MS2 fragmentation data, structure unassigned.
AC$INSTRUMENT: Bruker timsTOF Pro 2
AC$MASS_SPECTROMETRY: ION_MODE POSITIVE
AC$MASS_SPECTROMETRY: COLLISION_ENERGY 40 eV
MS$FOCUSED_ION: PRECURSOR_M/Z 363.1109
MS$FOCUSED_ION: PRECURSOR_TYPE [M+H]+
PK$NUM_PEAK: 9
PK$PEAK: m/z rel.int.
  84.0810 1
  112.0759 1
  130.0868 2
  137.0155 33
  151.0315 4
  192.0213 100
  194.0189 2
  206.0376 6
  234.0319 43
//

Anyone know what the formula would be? C18H19ClN2O4
Identify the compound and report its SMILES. CC1(C(=O)O)CCN(C(=O)CCc2ncc(-c3ccc(Cl)cc3)o2)C1
Proper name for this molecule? 1-{3-[5-(4-chlorophenyl)-1,3-oxazol-2-yl]propanoyl}-3-methylpyrrolidine-3-carboxylic acid
